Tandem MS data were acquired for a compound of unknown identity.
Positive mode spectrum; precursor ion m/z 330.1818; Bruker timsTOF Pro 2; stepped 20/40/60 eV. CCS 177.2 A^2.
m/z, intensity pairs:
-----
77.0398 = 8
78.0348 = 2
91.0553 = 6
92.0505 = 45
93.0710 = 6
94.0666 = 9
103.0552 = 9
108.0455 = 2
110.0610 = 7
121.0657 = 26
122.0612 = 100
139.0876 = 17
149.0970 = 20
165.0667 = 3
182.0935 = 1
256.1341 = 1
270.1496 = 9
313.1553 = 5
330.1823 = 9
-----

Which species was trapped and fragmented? [M+H]+
Which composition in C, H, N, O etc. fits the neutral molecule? C18H23N3O3
Putative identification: 3-[1-(3-ethoxyphenyl)ethyl]-1-[(2-methoxypyridin-3-yl)methyl]urea
Candidate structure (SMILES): C(C)Oc1cccc(C(C)NC(=O)NCc2cccnc2OC)c1
